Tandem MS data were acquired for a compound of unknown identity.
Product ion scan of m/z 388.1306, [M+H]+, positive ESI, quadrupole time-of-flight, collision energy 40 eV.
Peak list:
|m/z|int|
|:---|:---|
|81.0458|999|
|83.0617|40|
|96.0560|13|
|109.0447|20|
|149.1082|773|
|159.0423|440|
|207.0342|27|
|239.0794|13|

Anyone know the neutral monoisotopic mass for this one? 387.1228. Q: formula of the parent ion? C17H21F3N3O2S+. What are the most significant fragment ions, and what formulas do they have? 159.0423 C8H6F3+; 83.0617 C4H7N2+. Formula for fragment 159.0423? C8H6F3+. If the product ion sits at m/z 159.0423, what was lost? C9H15N3O2S. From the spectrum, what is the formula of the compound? C17H20F3N3O2S. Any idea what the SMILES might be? O=S(=O)(Cc1cccc(C(F)(F)F)c1)NCc1ccn(C2CCCC2)n1. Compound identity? N-[(1-cyclopentyl-1H-pyrazol-3-yl)methyl]-1-[3-(trifluoromethyl)phenyl]methanesulfonamide.
